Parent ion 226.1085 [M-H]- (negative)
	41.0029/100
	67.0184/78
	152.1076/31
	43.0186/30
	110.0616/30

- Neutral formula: C11H17NO4
- Identify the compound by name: 1-(oxolane-2-carbonyl)piperidine-2-carboxylic acid
- Structural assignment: O=C(O)C1CCCCN1C(=O)C1CCCO1
- MS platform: Orbitrap ID-X
- CE: 60% (normalized)
